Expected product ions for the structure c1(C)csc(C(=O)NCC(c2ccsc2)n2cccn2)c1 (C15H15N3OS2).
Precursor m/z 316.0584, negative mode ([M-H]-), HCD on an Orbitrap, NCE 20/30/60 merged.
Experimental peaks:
dominant, over 30%: [316.0568 218.0382 150.0009 97.0111 67.0295]
intermediate, 5 to 30%: [82.9953 56.9798 41.9980]
